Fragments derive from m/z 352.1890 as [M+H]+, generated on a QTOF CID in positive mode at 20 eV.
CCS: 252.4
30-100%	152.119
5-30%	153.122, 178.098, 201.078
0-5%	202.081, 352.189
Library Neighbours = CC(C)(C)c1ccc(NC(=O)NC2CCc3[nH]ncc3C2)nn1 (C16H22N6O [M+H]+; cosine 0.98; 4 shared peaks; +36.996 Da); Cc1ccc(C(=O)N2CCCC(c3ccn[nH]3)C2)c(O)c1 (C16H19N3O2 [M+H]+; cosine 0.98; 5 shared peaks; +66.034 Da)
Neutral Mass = 351.1808
Candidate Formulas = C17H34ClNS2 (-1.1 ppm), C16H30ClNO5 (+1.3 ppm), C18H21N7O (+2.7 ppm); 38 CHNOPSFCl formulas within 10 ppm
Formula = C18H21N7O
Precursor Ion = C18H22N7O+
Fragments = 201.078 C10H9N4O+; 178.098 C9H12N3O+; 152.119 C8H14N3+
Rdbe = 12
Smiles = Cn1ccnc1C1CCN(C(=O)Nc2ccn(Cc3ccncc3)n2)C1
Name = 3-(1-methyl-1H-imidazol-2-yl)-N-{1-[(pyridin-4-yl)methyl]-1H-pyrazol-3-yl}pyrrolidine-1-carboxamide
